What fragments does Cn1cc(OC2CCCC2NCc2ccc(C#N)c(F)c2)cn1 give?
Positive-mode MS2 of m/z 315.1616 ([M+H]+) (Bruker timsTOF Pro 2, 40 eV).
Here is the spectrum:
>30%: 134.040 | 5-30%: 107.030 | <5%: 99.056, 151.067, 217.114
